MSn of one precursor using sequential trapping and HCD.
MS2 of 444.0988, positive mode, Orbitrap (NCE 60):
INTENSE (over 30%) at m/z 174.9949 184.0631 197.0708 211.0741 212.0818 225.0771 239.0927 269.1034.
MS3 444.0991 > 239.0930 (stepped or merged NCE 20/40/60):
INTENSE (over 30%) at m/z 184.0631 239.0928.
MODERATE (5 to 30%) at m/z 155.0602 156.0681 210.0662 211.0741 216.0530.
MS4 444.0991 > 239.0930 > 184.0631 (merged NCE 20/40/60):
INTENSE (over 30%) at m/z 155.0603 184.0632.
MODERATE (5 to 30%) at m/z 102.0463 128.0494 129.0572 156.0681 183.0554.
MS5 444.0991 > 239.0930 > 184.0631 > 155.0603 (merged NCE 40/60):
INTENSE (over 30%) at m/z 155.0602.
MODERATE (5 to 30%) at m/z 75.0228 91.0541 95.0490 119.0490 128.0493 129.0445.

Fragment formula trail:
C21H20Cl2N5O2+ -(C8H9Cl2NO)-> C13H11N4O+ -(C2H3N2)-> C11H8N2O+ -(CHO)-> C10H7N2+
1. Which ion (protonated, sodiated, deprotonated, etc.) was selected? [M+H]+
2. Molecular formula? C21H19Cl2N5O2
3. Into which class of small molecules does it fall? Benzopyrazoles / Indazoles
4. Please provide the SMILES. CC(Oc1ccc2[nH]nc(C=Cc3cnn(CCO)c3)c2c1)c1c(Cl)cncc1Cl
